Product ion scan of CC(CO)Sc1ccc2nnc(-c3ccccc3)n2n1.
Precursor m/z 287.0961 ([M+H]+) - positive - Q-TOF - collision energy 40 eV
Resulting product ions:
'198.0669' '100'
'197.0830' '43' C11H9N4+
'170.0719' '59'
'168.0680' '3'
'143.0737' '2'
'119.0607' '18'
'115.0541' '3'
'104.0499' '13'
'92.0498' '3'
'80.0135' '6'
'77.0391' '3' C6H5+
'73.0111' '8' C3H5S+
Collision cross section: 162.2
